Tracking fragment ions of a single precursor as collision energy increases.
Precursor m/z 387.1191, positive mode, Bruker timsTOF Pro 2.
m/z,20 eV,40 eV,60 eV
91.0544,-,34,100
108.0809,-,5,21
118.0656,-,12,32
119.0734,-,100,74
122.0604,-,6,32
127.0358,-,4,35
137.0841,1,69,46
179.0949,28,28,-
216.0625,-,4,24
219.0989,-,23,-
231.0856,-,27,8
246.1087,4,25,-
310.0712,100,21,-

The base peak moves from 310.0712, C15H14F2NO2S+, at the lowest energy to 91.0544, C7H7+, at the highest.
Which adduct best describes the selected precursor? [M+NH4]+. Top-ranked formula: C17H17F2NO4S. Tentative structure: CC(=O)OCc1ccc(C)c(NS(=O)(=O)c2cc(C)c(F)cc2F)c1.
